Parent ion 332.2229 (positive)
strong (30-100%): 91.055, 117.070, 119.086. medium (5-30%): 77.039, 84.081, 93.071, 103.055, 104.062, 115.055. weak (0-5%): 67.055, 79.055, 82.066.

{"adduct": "[M+H]+", "candidate_formulas": "C20H29NO3 (+2.7 ppm), C17H33NO3S (-7.5 ppm), C15H27F2N5O (-8.3 ppm); 12 CHNOPSFCl formulas within 10 ppm", "formula": "C20H29NO3", "precursor_ion": "C20H30NO3+", "fragments": "119.086 C9H11+; 117.070 C9H9+; 91.055 C7H7+", "smiles": "CCc1ccccc1CC(=O)N1CCC(OCC2CCOC2)CC1", "instrument": "Bruker timsTOF Pro 2", "collision_energy": "60 eV", "ccs": "183.0"}
